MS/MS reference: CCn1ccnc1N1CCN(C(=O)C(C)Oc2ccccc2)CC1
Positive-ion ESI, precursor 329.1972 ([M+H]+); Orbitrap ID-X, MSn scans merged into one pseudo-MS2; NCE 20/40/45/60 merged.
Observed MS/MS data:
MID (5-30%): 42.0338 [C2H4N+]; 51.0229 [C4H3+]; 68.0367 [C3H4N2+]; 69.0446 [C3H5N2+]; 70.0650 [C4H8N+]; 93.0696 [C7H9+]; 95.0489 [C6H7O+]; 110.0711 [C5H8N3+]; 121.0645 [C8H9O+]; 122.0710 [C6H8N3+]; 137.0945 [C7H11N3+]; 138.1024 [C7H12N3+] | HIGH (>30%): 96.0555 [C4H6N3+]; 124.0867 [C6H10N3+]; 181.1447 [C9H17N4+]; 329.1973 [C18H25N4O2+]
